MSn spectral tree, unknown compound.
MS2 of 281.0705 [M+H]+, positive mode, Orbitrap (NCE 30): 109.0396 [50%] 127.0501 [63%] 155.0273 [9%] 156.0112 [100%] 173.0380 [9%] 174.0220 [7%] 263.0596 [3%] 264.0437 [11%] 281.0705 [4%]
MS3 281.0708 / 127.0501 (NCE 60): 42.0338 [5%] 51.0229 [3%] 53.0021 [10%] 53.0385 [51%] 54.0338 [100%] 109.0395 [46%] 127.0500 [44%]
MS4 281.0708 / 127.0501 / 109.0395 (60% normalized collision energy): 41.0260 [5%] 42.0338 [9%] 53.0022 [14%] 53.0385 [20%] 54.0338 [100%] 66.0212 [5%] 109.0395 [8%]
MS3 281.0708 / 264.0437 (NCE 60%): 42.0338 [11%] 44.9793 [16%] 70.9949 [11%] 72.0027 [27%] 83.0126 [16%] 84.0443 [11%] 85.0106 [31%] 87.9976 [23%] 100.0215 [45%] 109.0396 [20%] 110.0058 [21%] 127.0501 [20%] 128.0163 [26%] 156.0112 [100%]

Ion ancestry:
C11H13N4O3S+, minus H3N gives C11H10N3O3S+
FORMULA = C11H12N4O3S
SMILES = Cc1cc(C(=O)NCc2nc(C)c(C(=O)O)s2)n[nH]1
